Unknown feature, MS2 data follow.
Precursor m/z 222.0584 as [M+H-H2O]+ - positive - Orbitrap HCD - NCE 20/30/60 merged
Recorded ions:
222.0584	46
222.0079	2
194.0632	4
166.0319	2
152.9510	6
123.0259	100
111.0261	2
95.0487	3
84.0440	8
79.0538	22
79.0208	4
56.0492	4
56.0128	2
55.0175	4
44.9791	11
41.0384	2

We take [M+H-H2O]+, so the intact neutral weighs 222.0584 + 17.0033 = 239.0617 Da.
Candidates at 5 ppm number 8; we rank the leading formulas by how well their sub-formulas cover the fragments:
C11H13NO3S +0.3 ppm, 96%
C8H14FNO4S -4.5 ppm, 93%
C8H11F2NO5 +4.8 ppm, 26%
C6H14ClN5OS +3.9 ppm, 25%
C11H13NO3S explains m/z 194.0632 as C10H12NOS+, a fragment for which C8H14FNO4S has no subformula.
We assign C11H13NO3S, which fits the MS/MS peaks best (+0.3 ppm; RDBE = 6).
Breaking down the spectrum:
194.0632 C10H12NOS+, loss of carbon monoxide (CO)
123.0259 C7H7S+, loss of C4H5NO2
84.0440 C4H6NO+, loss of C7H6OS
56.0492 C3H6N+, loss of C8H6O2S
55.0175 C3H3O+, loss of C8H9NOS
Cleaved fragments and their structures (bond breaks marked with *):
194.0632 *CCC(=O)N1CCc2sccc2C1
123.0259 *CCc1sccc1C*
These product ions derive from O=C(O)CCC(=O)N1CCc2sccc2C1, molecular formula C11H13NO3S.
